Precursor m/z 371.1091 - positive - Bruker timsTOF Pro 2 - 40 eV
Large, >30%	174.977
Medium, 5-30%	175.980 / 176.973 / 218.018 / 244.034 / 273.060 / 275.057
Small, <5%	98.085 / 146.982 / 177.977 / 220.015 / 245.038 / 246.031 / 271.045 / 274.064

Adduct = [M+H]+
Neutral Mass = 370.1008
Precursor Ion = C16H18ClF2N4O2+
Fragments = 273.060 C12H12ClF2N2O+; 244.034 C11H9ClF2NO+; 174.977 C7H2ClF2O+
Formula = C16H17ClF2N4O2
Groups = amide; tertiary amine; benzene ring; piperazine; aryl fluoride; aryl chloride
Smiles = CCc1nc(CN2CCN(C(=O)c3cc(F)c(F)cc3Cl)CC2)no1
